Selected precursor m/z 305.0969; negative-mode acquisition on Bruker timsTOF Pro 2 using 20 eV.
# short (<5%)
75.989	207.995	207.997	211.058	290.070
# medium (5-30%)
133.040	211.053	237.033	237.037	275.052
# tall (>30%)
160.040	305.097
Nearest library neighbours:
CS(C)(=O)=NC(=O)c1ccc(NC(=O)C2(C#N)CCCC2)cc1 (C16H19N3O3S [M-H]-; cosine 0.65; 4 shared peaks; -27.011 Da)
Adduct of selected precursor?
[M-H]-
Best-fit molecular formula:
C15H18N2O3S
Putative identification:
N-[dimethyl(oxo)-lambda6-sulfanylidene]-4-(hex-5-ynamido)benzamide
Connectivity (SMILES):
S(C)(C)(=O)=NC(=O)c1ccc(NC(=O)CCCC#C)cc1
